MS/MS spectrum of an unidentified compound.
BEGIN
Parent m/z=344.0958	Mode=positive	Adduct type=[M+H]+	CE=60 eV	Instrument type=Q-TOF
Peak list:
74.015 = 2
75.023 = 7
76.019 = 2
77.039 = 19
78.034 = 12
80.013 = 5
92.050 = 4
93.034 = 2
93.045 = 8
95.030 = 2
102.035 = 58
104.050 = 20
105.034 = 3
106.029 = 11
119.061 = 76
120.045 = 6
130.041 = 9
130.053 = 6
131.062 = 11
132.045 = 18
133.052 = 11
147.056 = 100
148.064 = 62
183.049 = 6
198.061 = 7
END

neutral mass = 343.0881
formula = C16H11F2N5O2
rdbe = 13
smiles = N#Cc1ccccc1OCc1nnnn1-c1ccc(OC(F)F)cc1
